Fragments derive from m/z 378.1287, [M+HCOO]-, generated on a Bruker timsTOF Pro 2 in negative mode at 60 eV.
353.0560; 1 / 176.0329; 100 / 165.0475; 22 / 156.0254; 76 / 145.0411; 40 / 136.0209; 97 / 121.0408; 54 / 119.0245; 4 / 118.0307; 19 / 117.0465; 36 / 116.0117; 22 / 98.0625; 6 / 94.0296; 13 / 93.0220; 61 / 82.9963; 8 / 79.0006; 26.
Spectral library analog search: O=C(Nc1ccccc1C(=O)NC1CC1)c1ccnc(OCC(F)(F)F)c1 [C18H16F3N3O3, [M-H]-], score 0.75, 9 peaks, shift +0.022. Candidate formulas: C14H18F3N3O3 (+1.4 ppm), C11H23Cl2F2N5 (+1.9 ppm), C11H19F4N3O4 (-2.0 ppm), C12H15F4N7 (-6.0 ppm), C17H23N3S2 (-8.5 ppm); 53 CHNOPSFCl formulas within 10 ppm. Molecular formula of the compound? C14H18F3N3O3. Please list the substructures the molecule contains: alcohol; urea; pyridine; trifluoromethyl. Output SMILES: O=C(NCc1ccnc(OCC(F)(F)F)c1)NC1CC(CO)C1.
